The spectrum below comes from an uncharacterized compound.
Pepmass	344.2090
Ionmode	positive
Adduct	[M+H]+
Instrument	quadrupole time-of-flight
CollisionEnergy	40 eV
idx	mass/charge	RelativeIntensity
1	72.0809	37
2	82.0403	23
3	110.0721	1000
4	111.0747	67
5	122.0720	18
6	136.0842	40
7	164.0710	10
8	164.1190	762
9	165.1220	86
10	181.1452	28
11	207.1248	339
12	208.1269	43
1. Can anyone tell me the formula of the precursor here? C18H26N5O2+
2. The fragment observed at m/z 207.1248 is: C10H15N4O+
3. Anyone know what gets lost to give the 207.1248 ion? C8H11NO
4. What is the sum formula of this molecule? C18H25N5O2
5. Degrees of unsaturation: 9
6. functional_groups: urea, benzene ring
7. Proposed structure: CC(C)C(NC(=O)NCCOc1ccccc1)c1nnc2n1CCC2
